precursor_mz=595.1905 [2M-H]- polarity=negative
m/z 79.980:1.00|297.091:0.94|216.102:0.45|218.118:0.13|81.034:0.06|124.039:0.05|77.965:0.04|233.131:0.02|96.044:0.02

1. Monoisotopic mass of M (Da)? 298.0987
2. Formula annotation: C13H18N2O4S
3. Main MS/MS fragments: 297.091 C13H17N2O4S-, 218.118 C13H16NO2-, 79.980 H2NO2S-
4. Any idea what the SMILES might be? NS(=O)(=O)c1cc(C(=O)NCC2CC=CCC2)c(C)o1
5. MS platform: Bruker timsTOF Pro 2
6. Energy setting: 60 eV
7. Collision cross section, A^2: 230.1
